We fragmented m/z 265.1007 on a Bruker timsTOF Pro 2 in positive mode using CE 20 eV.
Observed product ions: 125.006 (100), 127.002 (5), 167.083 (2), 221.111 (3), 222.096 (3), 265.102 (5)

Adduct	[M+H-NH3]+
Neutral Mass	281.1198
Precursor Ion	C13H17N2O2S+
Formula	C13H19N3O2S
Rdbe	6
Groups	amide; urea; piperidine; thiophene
Smiles	C1CCCC(CNC(N)=O)N1C(=O)c1ccc(C)s1
